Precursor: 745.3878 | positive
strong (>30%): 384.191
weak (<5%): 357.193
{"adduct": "[2M+Na]+", "formula": "C19H27N3O4", "precursor_ion": "C38H54N6NaO8+", "instrument": "Bruker timsTOF Pro 2", "collision_energy": "40 eV", "ccs": "269.2"}
